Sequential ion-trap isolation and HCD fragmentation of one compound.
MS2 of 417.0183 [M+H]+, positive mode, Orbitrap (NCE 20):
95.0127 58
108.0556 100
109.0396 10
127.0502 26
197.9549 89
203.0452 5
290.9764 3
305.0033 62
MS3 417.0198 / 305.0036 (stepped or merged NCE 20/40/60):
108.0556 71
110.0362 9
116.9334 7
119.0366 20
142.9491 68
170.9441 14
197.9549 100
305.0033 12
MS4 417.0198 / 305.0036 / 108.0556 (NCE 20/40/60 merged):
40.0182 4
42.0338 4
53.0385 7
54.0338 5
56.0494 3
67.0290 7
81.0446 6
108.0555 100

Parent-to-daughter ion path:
C17H14BrN4O4+, minus C5H4O3 gives C12H10BrN4O+, minus C7H4BrNO gives C5H6N3+
- Deduce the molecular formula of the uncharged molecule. C17H13BrN4O4
- Suggested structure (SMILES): Cc1cc(C(=O)NN=Cc2cc(Br)ccc2OC(=O)c2ccco2)n[nH]1
- Proper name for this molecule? 4-bromo-2-[(E)-{2-[(3-methyl-1H-pyrazol-5-yl)carbonyl]hydrazinylidene}methyl]phenyl furan-2-carboxylate
